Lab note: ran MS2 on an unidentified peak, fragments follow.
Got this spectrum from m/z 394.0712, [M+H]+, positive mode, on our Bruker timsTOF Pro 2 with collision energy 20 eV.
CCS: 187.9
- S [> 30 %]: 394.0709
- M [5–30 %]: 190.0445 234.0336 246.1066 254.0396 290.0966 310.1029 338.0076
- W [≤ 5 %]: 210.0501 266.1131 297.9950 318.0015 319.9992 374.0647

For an [M+H]+ ion, the uncharged species has mass 394.0712 - 1.0073 = 393.0639 Da.
Of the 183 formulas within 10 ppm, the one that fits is C14H17F2N3O4S2 (+2.7 ppm, RDBE 7).
Proposed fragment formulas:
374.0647 C14H17FN3O4S2+, loss of hydrogen fluoride (FH)
338.0076 C10H10F2N3O4S2+, loss of butene (C4H8)
318.0015 C10H9FN3O4S2+, loss of C4H9F
Substructures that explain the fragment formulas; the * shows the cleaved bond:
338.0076 *n1cc(NS(=O)(=O)c2cc(C)c(C(=O)O)s2)c(C(F)F)n1
The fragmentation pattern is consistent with Cc1cc(S(=O)(=O)Nc2cn(CC(C)C)nc2C(F)F)sc1C(=O)O, formula C14H17F2N3O4S2.
